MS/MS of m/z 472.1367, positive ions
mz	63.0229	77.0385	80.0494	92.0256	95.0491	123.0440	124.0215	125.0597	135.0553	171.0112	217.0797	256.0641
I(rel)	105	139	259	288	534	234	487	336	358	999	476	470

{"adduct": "[M+H]+", "formula": "C23H25N3O4S2", "name": "BI-6C9", "smiles": "COc1ccc(S(=O)(=O)NCCCC(=O)Nc2ccc(Sc3ccc(N)cc3)cc2)cc1", "instrument": "Orbitrap ID-X, MSn scans merged into one pseudo-MS2", "collision_energy": "NCE 15/20/40/60 merged"}
